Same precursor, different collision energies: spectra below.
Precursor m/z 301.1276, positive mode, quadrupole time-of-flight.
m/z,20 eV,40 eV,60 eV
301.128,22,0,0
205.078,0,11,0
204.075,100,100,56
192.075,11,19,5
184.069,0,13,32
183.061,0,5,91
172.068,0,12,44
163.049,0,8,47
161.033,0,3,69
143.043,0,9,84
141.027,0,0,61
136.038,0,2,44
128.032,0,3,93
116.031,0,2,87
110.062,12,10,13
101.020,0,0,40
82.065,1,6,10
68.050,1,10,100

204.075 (C8H9F3N3+) dominates at low energy and 68.050 (C4H6N+) at high energy.
How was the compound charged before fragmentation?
[M+H]+
Neutral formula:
C13H15F3N4O
SMILES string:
Cc1cc(C(F)(F)F)nc(N(C)Cc2c(C)noc2C)n1
